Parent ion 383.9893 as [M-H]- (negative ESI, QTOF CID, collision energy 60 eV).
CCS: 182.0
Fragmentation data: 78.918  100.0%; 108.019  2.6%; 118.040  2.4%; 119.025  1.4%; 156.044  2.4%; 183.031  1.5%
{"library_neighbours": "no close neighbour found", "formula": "C16H9BrFN5O", "fragments": "78.918 Br-", "diagnostic_ions": "78.918 = bromide", "smiles": "N#Cc1cccnc1-n1cc(NC(=O)c2ccc(F)cc2Br)cn1"}
